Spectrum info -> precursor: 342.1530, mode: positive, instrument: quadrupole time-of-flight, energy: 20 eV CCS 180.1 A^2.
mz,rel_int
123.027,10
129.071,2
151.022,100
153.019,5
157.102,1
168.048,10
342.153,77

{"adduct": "[M+H]+", "formula": "C20H23NO2S", "smiles": "O=C(NCC1(c2ccccc2)CCOCC1)c1sccc1C1CC1"}
